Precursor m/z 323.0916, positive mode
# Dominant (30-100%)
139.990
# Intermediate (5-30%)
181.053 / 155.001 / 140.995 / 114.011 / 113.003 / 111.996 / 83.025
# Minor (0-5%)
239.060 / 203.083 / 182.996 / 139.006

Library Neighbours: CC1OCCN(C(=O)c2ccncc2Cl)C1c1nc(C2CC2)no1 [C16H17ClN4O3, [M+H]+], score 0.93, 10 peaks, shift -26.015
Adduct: [M+H]+
Neutral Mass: 322.0833
Formula: C14H15ClN4O3
Fragments: 239.060 C11H12ClN2O2+; 181.053 C9H10ClN2+; 155.001 C6H4ClN2O+; 139.990 C6H3ClNO+; 139.006 C6H4ClN2+; 114.011 C5H5ClN+; 111.996 C5H3ClN+; 83.025 C3H3N2O+
Rdbe: 9
Smiles: Cc1noc(C2C(C)OCCN2C(=O)c2ccncc2Cl)n1
Instrument: Bruker timsTOF Pro 2
Collision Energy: 40 eV
Ccs: 171.7
